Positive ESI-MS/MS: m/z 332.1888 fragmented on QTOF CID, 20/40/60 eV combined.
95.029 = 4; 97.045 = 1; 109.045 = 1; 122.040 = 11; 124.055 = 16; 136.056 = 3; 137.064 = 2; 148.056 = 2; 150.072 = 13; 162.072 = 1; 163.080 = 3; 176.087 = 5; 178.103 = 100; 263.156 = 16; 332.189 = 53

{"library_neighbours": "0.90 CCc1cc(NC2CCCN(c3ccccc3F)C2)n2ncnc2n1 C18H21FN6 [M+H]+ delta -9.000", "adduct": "[M+H]+", "formula": "C17H22FN5O", "smiles": "n1cncn1CCC(=O)N(C)C1CCN(c2ccc(F)cc2)CC1", "name": "N-[1-(4-fluorophenyl)piperidin-4-yl]-N-methyl-3-(1H-1,2,4-triazol-1-yl)propanamide"}
